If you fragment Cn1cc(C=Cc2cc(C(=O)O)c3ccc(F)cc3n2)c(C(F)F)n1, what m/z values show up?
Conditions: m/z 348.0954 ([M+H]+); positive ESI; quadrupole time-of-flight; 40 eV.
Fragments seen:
tall (>30%): 236.0749,237.0811,264.0933,267.0568,280.0646,308.0833,328.0896
medium (5-30%): 235.0686,262.0774,263.0799,281.0708,283.0910
CCS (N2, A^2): 180.9
